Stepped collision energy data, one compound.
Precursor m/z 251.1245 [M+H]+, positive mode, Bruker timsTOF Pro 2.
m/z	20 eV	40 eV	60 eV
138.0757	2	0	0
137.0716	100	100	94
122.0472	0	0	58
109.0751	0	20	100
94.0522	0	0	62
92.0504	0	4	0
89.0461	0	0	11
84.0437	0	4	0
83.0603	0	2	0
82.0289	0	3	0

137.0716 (C7H9N2O+) is most intense at low collision energy but is overtaken by 109.0751 (C6H9N2+) at high collision energy.
Main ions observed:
137.0716 C7H9N2O+; 109.0751 C6H9N2+; 94.0522 C5H6N2+
Formula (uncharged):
C10H14N6O2
Elucidated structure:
CCc1nn(C)cc1C(=O)Nc1n[nH]c(OC)n1
